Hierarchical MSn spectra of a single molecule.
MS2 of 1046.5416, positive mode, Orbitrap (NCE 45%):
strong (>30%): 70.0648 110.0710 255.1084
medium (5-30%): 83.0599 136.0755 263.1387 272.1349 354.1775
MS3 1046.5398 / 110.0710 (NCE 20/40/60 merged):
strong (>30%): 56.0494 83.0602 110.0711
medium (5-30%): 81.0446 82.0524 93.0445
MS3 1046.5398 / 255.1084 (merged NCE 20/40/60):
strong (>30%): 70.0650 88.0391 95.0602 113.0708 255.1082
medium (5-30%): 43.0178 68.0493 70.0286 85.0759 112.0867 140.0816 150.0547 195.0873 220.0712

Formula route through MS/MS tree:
C50H72N13O12+, minus C40H57N9O8 gives C10H15N4O4+
Which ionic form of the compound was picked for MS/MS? [M+H]+. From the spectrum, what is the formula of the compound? C50H71N13O12. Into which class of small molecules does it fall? Carboxylic acids and derivatives / Amino acids, peptides, and analogues. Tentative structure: c1ccc(CC(NC(=O)C2CCCN2C(=O)C(Cc2cnc[nH]2)NC(=O)C(NC(=O)C(Cc2ccc(O)cc2)NC(=O)C(NC(=O)C(CCCN=C(N)N)NC(=O)C(N)CC(=O)O)C(C)C)C(C)CC)C(=O)O)cc1. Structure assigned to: Angiotensin ii.
